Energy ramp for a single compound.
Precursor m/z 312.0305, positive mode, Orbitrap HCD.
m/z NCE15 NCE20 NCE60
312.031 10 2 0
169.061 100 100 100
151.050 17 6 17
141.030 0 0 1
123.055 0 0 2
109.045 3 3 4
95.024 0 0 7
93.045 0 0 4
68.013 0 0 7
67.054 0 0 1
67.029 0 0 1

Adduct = [M+H]+
Fragments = 151.050 C7H7N2O2+
Formula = C13H11Cl2N3O2
Smiles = O=C(Nc1ccc(Cl)cc1Cl)c1cc2n(n1)CCCO2
